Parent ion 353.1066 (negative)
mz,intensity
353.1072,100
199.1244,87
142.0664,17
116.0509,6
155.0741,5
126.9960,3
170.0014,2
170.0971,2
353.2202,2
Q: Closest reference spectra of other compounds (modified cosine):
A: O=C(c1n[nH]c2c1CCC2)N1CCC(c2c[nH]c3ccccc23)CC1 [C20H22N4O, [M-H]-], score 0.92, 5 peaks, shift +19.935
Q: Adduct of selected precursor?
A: [M-H]-
Q: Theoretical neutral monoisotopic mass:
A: 354.1135
Q: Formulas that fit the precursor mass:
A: C20H19ClN2O2 (+1.0 ppm), C12H20ClF5N2O2 (+1.5 ppm), C15H19FN4O3S (-6.5 ppm), C18H18ClF3N2 (+8.0 ppm), C12H20ClFN4O5 (+9.2 ppm); 95 CHNOPSFCl formulas within 10 ppm
Q: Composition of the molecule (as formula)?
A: C20H19ClN2O2
Q: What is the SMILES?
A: O=C(c1cc(Cl)ccc1O)N1CCC(c2c[nH]c3ccccc23)CC1
Q: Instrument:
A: Bruker timsTOF Pro 2
Q: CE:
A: stepped 20/40/60 eV
Q: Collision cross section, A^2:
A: 190.1
